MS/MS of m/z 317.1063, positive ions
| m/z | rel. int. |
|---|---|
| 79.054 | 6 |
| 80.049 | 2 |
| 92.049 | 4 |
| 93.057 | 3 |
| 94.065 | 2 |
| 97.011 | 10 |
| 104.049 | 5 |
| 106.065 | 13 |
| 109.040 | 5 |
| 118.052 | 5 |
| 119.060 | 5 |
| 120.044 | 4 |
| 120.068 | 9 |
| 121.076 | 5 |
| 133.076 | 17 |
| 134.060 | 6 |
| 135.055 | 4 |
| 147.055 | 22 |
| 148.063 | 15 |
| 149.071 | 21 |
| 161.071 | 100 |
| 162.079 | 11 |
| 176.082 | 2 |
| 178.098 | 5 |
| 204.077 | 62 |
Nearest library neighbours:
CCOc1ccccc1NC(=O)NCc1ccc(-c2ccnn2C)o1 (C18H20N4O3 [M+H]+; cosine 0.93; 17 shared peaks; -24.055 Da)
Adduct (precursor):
[M+H]+
What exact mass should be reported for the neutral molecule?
316.0994
Candidate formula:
C15H16N4O2S
2D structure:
Cn1nccc1-c1ccc(CNC(=O)NCc2cccs2)o1
Instrument:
Orbitrap ID-X
CE:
NCE 60
